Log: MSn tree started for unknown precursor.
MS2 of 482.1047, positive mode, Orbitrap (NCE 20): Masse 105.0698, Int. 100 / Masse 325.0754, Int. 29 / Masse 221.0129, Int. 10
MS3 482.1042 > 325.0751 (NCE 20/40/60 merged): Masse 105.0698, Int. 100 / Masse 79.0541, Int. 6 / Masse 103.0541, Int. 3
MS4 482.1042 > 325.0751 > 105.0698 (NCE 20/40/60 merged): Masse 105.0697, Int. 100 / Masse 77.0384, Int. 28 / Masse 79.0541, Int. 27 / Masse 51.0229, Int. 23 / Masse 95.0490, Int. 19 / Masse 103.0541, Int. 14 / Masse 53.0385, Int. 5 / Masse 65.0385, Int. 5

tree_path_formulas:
C23H21ClN5O3S+ -(C7H8ClNO)-> C16H13N4O2S+ -(C8H4N4O2S)-> C8H9+
Question: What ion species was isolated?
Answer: [M+H]+
Question: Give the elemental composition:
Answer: C23H20ClN5O3S
Question: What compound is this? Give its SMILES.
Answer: COc1ccc(NC(=O)CSc2nc3nccnc3c(=O)n2Cc2ccc(C)cc2)cc1Cl
